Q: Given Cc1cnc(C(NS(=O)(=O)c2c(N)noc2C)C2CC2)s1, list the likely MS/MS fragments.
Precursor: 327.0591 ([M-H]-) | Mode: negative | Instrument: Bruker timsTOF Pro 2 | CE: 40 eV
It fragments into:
96.033 2
97.041 100
98.007 29
111.020 14
142.992 3
161.002 36
